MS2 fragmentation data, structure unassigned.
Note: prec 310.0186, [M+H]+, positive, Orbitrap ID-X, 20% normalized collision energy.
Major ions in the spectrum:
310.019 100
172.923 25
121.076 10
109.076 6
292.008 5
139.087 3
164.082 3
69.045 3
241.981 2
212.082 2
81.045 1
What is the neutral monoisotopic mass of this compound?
309.0113
What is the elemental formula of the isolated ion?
C12H13BrN3O2+
Which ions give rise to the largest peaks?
292.008 C12H11BrN3O+, 172.923 C5H2BrO2+, 121.076 C7H9N2+, 109.076 C6H9N2+
m/z 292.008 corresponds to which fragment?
C12H11BrN3O+
Which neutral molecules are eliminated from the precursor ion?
H2O (water) to 292.008
State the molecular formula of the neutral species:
C12H12BrN3O2
How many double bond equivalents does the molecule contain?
8
Q: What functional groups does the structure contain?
amide, furan, imidazole, aryl bromide
Structure, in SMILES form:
O=C(c1ccc(Br)o1)N1CC(Cn2ccnc2)C1
